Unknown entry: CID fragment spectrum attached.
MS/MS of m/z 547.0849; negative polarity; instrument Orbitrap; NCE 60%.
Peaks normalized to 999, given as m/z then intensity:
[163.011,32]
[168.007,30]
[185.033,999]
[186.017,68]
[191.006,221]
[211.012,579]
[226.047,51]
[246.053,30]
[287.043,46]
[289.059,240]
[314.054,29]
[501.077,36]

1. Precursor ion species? [M+HCOO]-
2. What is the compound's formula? C24H12F6N4O2
3. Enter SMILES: N#Cc1ccc(NC(=O)c2cccc(C(=O)Nc3ccc(C#N)c(C(F)(F)F)c3)c2)cc1C(F)(F)F
4. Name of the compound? DJ-V-159
